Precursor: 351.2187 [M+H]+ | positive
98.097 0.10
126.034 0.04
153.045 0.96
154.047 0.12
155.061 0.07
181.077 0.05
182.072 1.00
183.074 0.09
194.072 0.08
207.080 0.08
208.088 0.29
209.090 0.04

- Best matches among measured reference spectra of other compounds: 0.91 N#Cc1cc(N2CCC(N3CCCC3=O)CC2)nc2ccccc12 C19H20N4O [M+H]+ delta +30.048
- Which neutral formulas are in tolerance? C21H26N4O (+2.2 ppm), C19H31N2O2P (-2.5 ppm), C11H27FN10S (-3.0 ppm), C13H30N6O3S (+4.0 ppm), C16H26F4N4 (+5.9 ppm); 27 CHNOPSFCl formulas within 10 ppm
- Formula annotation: C21H26N4O
- Looking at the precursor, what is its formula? C21H27N4O+
- Identify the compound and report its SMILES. C1CCN(CCOC2CCN(c3cc(C#N)c4ccccc4n3)CC2)C1
- Instrument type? Bruker timsTOF Pro 2
- CE: 60 eV
- CCS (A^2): 179.4
